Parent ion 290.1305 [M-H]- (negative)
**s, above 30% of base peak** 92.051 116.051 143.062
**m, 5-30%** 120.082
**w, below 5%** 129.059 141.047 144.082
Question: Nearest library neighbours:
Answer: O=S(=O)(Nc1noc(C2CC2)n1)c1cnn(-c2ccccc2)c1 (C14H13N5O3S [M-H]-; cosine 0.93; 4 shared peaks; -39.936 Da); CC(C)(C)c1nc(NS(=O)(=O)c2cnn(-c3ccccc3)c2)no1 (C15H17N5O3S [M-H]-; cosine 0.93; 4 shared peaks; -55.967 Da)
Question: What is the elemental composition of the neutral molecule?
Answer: C18H17N3O
Question: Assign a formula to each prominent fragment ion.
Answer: 143.062 C9H7N2-, 129.059 C9H7N-, 120.082 C8H10N-, 116.051 C8H6N-, 92.051 C6H6N-
Question: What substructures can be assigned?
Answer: amide; benzene ring; pyrazole
Question: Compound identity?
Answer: N-(2-ethylphenyl)-1-phenyl-1H-pyrazole-4-carboxamide
Question: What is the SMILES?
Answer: c1cccc(CC)c1NC(=O)c1cnn(-c2ccccc2)c1
Question: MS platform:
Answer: Bruker timsTOF Pro 2
Question: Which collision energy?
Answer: 40 eV
Question: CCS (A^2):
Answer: 175.4
